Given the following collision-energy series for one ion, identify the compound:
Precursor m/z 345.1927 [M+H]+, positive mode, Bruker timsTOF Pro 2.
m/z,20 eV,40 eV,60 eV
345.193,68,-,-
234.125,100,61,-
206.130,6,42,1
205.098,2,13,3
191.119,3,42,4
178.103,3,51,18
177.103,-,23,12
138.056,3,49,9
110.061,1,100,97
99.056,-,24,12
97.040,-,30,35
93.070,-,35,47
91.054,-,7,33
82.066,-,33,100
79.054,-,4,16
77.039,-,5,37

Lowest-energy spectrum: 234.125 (C12H16N3O2+) on top. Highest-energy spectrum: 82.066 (C5H8N+) on top.
1. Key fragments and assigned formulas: 234.125 C12H16N3O2+, 206.130 C11H16N3O+, 205.098 C11H13N2O2+, 191.119 C11H15N2O+, 177.103 C10H13N2O+, 138.056 C7H8NO2+, 110.061 C6H8NO+, 99.056 C4H7N2O+
2. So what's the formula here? C18H24N4O3
3. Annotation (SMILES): CCc1nnc(C23CCCC2CN(C(=O)c2oc(CC)nc2C)C3)o1
